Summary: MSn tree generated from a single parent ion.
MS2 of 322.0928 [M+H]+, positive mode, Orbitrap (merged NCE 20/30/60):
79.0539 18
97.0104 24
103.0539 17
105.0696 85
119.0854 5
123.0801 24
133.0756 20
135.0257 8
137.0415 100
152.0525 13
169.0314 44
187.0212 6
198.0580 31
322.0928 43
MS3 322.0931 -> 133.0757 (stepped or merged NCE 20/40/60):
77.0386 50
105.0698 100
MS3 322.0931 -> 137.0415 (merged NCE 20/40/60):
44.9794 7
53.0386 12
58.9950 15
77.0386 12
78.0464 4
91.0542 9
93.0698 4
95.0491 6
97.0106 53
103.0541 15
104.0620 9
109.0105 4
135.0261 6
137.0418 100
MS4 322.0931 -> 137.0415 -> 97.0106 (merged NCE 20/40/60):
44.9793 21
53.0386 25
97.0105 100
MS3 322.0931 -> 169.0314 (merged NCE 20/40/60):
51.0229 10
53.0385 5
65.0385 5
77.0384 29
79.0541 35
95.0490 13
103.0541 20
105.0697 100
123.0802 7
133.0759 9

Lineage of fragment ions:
C16H20NO2S2+ -(C8H11NO2S)-> C8H9S+ -(C3H4)-> C5H5S+
C16H20NO2S2+ -(C8H11NS)-> C8H9O2S+
formula: C16H19NO2S2
smiles: Cc1ccc(C)c(S(=O)(=O)N2CCC(c3cccs3)C2)c1
